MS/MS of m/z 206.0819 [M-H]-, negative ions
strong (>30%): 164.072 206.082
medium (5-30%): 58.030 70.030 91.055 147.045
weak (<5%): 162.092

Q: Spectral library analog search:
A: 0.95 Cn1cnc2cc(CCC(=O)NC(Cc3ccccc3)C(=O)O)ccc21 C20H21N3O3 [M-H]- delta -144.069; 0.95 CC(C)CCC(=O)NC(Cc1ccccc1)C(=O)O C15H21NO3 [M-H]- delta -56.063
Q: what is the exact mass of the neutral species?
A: 207.0895
Q: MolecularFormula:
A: C11H13NO3
Q: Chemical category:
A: Organic acids and derivatives > Carboxylic acids and derivatives > Amino acids, peptides, and analogues
Q: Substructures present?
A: carboxylic acid; amide; benzene ring
Q: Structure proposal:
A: CC(=O)NC(Cc1ccccc1)C(=O)O
Q: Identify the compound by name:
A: N-Acetyl-DL-phenylalanine
Q: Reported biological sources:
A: Caenorhabditis elegans
Q: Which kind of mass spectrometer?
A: Orbitrap ID-X
Q: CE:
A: 20% (normalized)
